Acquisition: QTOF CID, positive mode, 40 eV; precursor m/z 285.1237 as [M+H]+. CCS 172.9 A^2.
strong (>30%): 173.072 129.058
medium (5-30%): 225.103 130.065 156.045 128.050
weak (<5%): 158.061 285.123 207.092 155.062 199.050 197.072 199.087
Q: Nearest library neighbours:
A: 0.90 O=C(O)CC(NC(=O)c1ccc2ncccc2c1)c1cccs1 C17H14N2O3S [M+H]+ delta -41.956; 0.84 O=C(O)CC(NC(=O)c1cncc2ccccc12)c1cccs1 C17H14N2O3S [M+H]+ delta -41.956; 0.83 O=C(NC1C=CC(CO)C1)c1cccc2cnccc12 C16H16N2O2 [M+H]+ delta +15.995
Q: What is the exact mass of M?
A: 284.1161
Q: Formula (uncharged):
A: C16H16N2O3
Q: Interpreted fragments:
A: 225.103 C14H13N2O+, 173.072 C10H9N2O+, 129.058 C9H7N+
Q: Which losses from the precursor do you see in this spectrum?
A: C2H4O2 (acetic acid) to 225.103
Q: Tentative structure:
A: O=C(O)CC(NC(=O)c1ccc2ncccc2c1)C1CC1
